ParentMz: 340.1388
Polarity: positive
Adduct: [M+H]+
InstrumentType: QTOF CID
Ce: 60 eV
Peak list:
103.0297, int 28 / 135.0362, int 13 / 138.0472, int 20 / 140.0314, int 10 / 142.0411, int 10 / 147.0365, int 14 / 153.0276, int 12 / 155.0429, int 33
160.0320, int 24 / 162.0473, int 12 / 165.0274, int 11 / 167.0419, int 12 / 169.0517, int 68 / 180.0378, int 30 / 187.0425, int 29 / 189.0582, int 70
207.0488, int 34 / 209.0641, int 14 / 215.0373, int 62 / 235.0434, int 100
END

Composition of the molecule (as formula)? C15H16F3N5O. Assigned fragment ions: 235.0434 C10H5F2N4O+, 215.0373 C10H4FN4O+. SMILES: CC1(NC(=O)Nc2ccn(-c3ncccc3C(F)(F)F)n2)CCC1.
